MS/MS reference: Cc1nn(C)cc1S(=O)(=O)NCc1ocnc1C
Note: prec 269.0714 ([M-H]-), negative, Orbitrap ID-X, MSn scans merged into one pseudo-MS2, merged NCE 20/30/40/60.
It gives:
54.0348	10	C3H4N-
63.9623	9	O2S-
77.9654	41	NO2S-
78.9733	7	HNO2S-
79.9810	9	H2NO2S-
82.0292	10	C4H4NO-
95.0614	44	C5H7N2-
117.9842	10
133.0076	7	C3H5N2O2S-
159.0229	22	C5H7N2O2S-
174.0340	100	C5H8N3O2S-
269.0706	34	C10H13N4O3S-
